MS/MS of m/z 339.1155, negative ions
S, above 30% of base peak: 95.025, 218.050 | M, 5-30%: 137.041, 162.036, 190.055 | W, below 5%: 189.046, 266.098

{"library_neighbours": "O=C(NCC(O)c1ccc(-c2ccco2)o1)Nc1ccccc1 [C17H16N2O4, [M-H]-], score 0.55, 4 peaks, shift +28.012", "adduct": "[M-H]-", "neutral_mass": "340.1223", "formula": "C19H17FN2O3", "fragments": "218.050 C11H7FN2O2-; 190.055 C10H7FN2O-; 162.036 C9H5FNO-; 95.025 C4H3N2O-", "smiles": "O=C(Cc1coc(-c2ccc(F)cc2)n1)NC(CO)c1ccccc1", "instrument": "Bruker timsTOF Pro 2", "collision_energy": "40 eV", "ccs": "187.8"}
